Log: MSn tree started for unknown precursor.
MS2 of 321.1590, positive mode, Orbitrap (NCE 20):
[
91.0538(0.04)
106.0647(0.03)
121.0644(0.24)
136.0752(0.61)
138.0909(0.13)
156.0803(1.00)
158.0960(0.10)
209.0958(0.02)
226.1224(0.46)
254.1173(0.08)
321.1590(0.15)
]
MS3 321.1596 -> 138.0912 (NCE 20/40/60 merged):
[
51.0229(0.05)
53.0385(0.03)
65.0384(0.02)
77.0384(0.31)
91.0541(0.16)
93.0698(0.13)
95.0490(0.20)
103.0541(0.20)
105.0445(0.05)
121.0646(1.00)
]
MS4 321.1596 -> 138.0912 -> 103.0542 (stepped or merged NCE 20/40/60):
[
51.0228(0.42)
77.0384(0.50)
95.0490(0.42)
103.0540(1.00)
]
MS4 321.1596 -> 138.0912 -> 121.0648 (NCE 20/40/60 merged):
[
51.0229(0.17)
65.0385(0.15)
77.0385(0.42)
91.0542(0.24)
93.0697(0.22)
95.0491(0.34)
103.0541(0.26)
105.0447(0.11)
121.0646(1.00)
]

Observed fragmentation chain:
C20H21N2O2+ -(C12H9NO)-> C8H12NO+ -(H5NO)-> C8H7+
C20H21N2O2+ -(C12H9NO)-> C8H12NO+ -(H3N)-> C8H9O+
1. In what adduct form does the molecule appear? [M+H]+
2. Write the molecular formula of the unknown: C20H20N2O2
3. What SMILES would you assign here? O=C(NCCc1ccc(O)cc1)C(c1ccccc1)n1cccc1
